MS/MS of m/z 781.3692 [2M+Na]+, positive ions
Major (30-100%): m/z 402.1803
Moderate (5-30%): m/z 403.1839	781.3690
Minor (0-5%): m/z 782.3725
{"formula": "C22H25N3O3", "precursor_ion": "C44H50N6NaO6+", "instrument": "Bruker timsTOF Pro 2", "collision_energy": "20 eV", "ccs": "285.9"}
